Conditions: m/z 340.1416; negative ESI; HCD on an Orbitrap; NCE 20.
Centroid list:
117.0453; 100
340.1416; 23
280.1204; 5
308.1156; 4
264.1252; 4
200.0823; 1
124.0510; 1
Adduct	[M-H]-
Formula	C17H19N5O3
Fragments	308.1156 C16H14N5O2-; 280.1204 C15H14N5O-; 117.0453 C7H5N2-
Smiles	COC(=O)C(C)(Cn1cnc2ccccc21)NC(=O)Cn1cccn1
